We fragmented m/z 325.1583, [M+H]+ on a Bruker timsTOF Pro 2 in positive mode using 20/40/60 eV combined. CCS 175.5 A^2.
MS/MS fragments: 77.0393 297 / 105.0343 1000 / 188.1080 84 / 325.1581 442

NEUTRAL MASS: 324.1508
FORMULA: C16H24N2O3S
DIAGNOSTIC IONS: 105.0343 = benzoyl, 77.0393 = phenyl
GROUPS: amide; sulfonamide; benzene ring; piperidine
SMILES: CCCCS(=O)(=O)NC1CCCN(C(=O)c2ccccc2)C1
